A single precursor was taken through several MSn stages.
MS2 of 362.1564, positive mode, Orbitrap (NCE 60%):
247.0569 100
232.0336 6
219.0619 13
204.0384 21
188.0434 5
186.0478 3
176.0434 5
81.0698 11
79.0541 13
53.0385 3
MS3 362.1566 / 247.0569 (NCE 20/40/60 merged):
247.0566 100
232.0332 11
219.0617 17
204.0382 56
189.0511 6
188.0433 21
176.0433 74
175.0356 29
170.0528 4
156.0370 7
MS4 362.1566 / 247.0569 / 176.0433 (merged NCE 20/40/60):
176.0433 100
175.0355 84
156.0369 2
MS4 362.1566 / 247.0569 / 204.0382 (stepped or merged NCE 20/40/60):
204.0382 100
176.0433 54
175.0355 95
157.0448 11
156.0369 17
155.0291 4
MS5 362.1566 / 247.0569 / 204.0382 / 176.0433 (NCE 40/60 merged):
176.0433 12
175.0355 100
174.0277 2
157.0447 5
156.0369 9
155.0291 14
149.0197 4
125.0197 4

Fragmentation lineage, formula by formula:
C20H22F2NO3+, minus C6H13NO gives C14H9F2O2+, minus C3H3O2 gives C11H6F2+
C20H22F2NO3+, minus C6H13NO gives C14H9F2O2+, minus C2H3O gives C12H6F2O+, minus CO gives C11H6F2+
Question: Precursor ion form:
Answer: [M+H]+
Question: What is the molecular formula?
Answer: C20H21F2NO3
Question: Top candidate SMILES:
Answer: COc1ccc(-c2ccc(C(=O)NCCC3(O)CCC3)c(F)c2)c(F)c1
